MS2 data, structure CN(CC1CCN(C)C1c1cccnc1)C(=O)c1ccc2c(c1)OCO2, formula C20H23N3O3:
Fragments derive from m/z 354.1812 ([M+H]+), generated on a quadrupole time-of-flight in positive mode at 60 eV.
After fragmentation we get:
mz,intensity,formula
96.082,7,C6H10N+
117.058,3,C8H7N+
121.029,53,C7H5O2+
149.024,100,C8H5O3+
CCS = 187.1
